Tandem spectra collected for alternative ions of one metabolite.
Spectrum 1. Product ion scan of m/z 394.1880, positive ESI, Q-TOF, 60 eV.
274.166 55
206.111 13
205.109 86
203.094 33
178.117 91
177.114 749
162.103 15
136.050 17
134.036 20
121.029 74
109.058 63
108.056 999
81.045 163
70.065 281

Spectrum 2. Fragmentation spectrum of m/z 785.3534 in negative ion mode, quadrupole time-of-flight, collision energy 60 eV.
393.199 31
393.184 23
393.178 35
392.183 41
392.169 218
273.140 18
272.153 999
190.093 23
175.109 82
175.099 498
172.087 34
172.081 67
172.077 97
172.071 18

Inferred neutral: 393.1807 from 394.1880 as [M+H]+; 393.1803 from 785.3534 as [2M-H]-
Question: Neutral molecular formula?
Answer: C21H23N5O3
Question: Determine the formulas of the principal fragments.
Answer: from the [2M-H]- precursor, 272.153 C14H18N5O-; 175.099 C9H11N4-; 172.077 C11H10NO-
Question: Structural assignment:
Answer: CC(C)c1nnc2ccc(NC(=O)C3CCCN3C(=O)c3ccccc3O)cn12
